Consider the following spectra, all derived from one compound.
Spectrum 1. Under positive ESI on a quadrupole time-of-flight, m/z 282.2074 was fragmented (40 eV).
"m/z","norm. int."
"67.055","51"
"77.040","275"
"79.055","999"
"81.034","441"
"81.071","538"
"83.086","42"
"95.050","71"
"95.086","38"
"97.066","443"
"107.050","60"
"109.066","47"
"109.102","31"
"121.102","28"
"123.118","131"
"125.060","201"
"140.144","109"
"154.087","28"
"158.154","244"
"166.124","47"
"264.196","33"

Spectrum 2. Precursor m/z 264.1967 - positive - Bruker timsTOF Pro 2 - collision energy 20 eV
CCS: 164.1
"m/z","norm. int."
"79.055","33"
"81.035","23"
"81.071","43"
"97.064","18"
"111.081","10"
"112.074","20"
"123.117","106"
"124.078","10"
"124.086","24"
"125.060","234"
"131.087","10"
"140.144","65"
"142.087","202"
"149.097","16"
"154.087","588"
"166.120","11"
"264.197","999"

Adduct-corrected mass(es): 281.2001 from 282.2074 as [M+H]+; 281.2000 from 264.1967 as [M+H-H2O]+.
Determine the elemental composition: C16H27NO3. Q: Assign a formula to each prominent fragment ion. from the [M+H-H2O]+ precursor, 154.087 C8H12NO2+, 142.087 C7H12NO2+, 140.144 C9H18N+, 125.060 C7H9O2+, 123.117 C9H15+. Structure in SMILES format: O=C(NCC(CO)C1CCCCC1)C1CC2CCC1O2. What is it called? rac-(1R,2S,4S)-N-(2-cyclohexyl-3-hydroxypropyl)-7-oxabicyclo[2.2.1]heptane-2-carboxamide.
